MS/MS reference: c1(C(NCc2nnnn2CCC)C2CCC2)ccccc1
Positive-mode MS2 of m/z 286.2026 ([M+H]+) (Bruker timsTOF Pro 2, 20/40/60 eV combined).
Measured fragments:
strong, >30% | 91.054 142.109 145.102
medium, 5-30% | 71.035 100.062 113.083 286.203
weak, <5% | 67.054
CCS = 167.5
